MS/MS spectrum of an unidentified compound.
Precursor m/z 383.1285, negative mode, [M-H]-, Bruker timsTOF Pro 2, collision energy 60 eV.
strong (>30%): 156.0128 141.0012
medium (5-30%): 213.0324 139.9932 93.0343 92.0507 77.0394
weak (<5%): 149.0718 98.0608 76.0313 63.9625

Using [M-H]-, the arithmetic 383.1285 + 1.0073 gives 384.1358 Da for M.
129 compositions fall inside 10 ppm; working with C17H24N2O6S (+0.7 ppm; RDBE 7).
Subformula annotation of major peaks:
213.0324 C8H9N2O3S-, loss of C9H14O3
156.0128 C6H6NO2S-, loss of C11H17NO4
141.0012 C6H5O2S-, loss of C11H18N2O4
139.9932 C6H4O2S-, loss of C11H19N2O4
93.0343 C6H5O-, loss of C11H18N2O5S
92.0507 C6H6N-, loss of C11H17NO6S
77.0394 C6H5-, loss of C11H18N2O6S
Which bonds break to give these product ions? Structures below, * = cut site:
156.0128 *NS(=O)(=O)c1ccc(*)cc1
141.0012 *c1ccc(S(*)(=O)=O)cc1
139.9932 *c1ccc(S(*)(=O)=O)cc1
77.0394 *c1ccc(*)cc1
Structure: CC(C)OC1CCN(C(=O)CNS(=O)(=O)c2ccc(C(=O)O)cc2)CC1 (C17H24N2O6S).
